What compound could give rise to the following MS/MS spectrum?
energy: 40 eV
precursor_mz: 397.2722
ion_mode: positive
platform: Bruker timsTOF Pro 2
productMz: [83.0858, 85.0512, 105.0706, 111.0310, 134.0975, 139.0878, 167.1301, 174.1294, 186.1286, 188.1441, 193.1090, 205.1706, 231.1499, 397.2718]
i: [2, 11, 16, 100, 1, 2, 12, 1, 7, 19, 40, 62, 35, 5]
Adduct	[M+H]+
Formula	C22H32N6O
Name	1-(1-cyclohexyl-1H-1,2,4-triazol-3-yl)-3-{[1-(2-phenylethyl)pyrrolidin-3-yl]methyl}urea
Smiles	O=C(NCC1CCN(CCc2ccccc2)C1)Nc1ncn(C2CCCCC2)n1
